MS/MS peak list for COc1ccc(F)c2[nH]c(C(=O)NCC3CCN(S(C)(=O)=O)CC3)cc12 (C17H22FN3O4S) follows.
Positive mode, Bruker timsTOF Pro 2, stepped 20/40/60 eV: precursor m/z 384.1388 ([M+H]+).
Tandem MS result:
137.0407 28
151.0435 5
164.0516 45 C9H7FNO+
166.0672 42 C9H9FNO+
176.0748 11 C7H14NO2S+
192.0461 100 C10H7FNO2+
219.0807 11
384.1397 20 C17H23FN3O4S+
